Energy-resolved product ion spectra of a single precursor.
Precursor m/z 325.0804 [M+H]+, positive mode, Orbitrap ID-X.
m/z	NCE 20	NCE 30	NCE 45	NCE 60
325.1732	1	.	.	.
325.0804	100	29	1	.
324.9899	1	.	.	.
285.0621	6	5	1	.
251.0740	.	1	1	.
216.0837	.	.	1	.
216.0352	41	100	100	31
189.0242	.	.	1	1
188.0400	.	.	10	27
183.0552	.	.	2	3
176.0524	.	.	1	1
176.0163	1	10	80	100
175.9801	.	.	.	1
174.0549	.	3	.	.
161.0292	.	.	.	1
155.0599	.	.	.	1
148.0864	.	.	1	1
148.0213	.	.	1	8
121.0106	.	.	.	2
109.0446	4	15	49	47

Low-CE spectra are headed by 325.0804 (C18H14FN2OS+); high-CE spectra are headed by 176.0163 (C9H6NOS+).
fragments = 216.0352 C11H8N2OS+, 188.0400 C10H8N2S+, 176.0163 C9H6NOS+, 109.0446 C7H6F+
formula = C18H13FN2OS
smiles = N#CCSc1nccc2c(OCc3ccc(F)cc3)cccc12
